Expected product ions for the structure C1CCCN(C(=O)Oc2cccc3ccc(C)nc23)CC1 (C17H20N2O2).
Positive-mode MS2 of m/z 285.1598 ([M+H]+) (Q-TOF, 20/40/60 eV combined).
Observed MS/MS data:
LARGE (>30%): 126.0925; 285.1605
MEDIUM (5-30%): 83.0867; 98.0974; 186.0559
SMALL (<5%): 115.0551; 142.0661
